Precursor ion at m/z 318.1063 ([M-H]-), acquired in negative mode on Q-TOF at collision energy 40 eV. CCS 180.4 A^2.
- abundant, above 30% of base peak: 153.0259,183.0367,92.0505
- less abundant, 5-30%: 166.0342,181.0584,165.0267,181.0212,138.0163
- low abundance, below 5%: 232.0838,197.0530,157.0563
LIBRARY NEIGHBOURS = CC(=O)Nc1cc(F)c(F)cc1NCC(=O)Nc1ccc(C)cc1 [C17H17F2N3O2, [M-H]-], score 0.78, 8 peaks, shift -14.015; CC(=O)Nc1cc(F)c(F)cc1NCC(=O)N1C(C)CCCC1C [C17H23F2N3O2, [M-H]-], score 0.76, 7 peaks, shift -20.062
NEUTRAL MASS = 319.1132
CANDIDATE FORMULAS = C16H15F2N3O2 (+1.1 ppm), C8H22FN5O3S2 (-3.9 ppm), C12H22N3O3PS (+5.1 ppm), C9H20F3N5S2 (+7.4 ppm); 50 CHNOPSFCl formulas within 10 ppm
FORMULA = C16H15F2N3O2
FRAGMENTS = 181.0584 C9H7F2N2-, 166.0342 C8H4F2N2-, 165.0267 C8H3F2N2-, 153.0259 C7H3F2N2-, 92.0505 C6H6N-
SMILES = CC(=O)Nc1cc(F)c(F)cc1NCC(=O)Nc1ccccc1
NAME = 2-[(2-acetamido-4,5-difluorophenyl)amino]-N-phenylacetamide
